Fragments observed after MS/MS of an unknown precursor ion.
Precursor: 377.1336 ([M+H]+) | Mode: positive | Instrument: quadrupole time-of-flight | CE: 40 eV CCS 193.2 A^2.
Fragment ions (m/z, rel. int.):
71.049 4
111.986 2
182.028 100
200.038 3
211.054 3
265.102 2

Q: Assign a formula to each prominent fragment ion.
182.028 C8H8NO2S+; 71.049 C4H7O+
Which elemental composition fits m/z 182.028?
C8H8NO2S+
Proposed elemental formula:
C19H21FN2O3S
Compute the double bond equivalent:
10
Translate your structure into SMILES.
O=C(c1csc(C2CCCO2)n1)N1CCC(Oc2ccc(F)cc2)CC1
